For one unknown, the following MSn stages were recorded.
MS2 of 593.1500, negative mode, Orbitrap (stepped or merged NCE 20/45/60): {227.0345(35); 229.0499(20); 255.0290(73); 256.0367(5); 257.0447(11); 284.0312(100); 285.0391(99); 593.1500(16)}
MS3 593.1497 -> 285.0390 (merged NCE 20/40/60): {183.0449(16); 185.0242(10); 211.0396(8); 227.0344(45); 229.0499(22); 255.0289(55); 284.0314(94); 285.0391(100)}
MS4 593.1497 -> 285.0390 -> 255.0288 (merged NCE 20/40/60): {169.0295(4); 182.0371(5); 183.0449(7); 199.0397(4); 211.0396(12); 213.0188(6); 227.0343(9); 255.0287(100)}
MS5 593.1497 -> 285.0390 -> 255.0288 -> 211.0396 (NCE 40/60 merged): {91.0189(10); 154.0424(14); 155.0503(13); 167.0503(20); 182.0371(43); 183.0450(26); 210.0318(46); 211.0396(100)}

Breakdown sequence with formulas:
C27H29O15- -(C12H20O9)-> C15H9O6- -(CH2O)-> C14H7O5- -(CO2)-> C13H7O3-
adduct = [M-H]-
formula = C27H30O15
class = Flavonoids / Flavonoid glycosides
np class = Shikimates and Phenylpropanoids; Flavonoids; Flavonols
smiles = CC1OC(OC2C(O)C(CO)OC(Oc3c(-c4ccc(O)cc4)oc4cc(O)cc(O)c4c3=O)C2O)C(O)C(O)C1O
name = 3''-O-L-Rhamnopyranosylastragalin
reported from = Peltophorum pterocarpum, Justicia laevilinguis, among others
